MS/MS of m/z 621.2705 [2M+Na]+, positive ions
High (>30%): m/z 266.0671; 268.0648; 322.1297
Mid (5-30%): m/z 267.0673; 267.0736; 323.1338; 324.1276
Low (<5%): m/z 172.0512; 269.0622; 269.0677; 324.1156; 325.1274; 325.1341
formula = C14H22ClN3O2
smiles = COC1CCN(c2cnn(C(C)(C)C)c(=O)c2Cl)CC1
name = 2-tert-butyl-4-chloro-5-(4-methoxypiperidin-1-yl)-2,3-dihydropyridazin-3-one
instrument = Bruker timsTOF Pro 2
collision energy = 60 eV
ccs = 266.0
